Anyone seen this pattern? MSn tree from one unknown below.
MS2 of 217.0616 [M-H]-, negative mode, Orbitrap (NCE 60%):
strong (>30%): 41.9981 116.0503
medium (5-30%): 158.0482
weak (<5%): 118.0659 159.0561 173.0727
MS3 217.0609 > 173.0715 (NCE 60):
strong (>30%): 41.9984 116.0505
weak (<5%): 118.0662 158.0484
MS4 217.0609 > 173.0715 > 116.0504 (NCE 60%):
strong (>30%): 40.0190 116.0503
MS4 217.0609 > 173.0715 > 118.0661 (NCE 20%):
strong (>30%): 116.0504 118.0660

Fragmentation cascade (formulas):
C11H9N2O3- -(CO2)-> C10H9N2O- -(C2H3NO)-> C8H6N-
C11H9N2O3- -(CO2)-> C10H9N2O- -(C2HNO)-> C8H8N-
1. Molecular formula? C11H10N2O3
2. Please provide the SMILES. Cc1cccc2c(=O)n(CC(=O)O)cnc12
